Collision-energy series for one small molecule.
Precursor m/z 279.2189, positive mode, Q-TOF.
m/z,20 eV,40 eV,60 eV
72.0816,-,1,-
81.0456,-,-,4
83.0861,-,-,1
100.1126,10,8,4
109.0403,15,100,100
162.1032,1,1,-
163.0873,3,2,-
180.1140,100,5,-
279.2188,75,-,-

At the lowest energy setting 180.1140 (C9H14N3O+) is the base peak; at the highest, 109.0403 (C5H5N2O+) is.
Precursor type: [M+H]+. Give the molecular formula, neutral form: C15H26N4O. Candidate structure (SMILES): Cc1c[nH]nc1C(=O)NCC(C)(C)N1CCCC(C)C1. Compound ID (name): 4-methyl-N-[2-methyl-2-(3-methylpiperidin-1-yl)propyl]-1H-pyrazole-3-carboxamide.
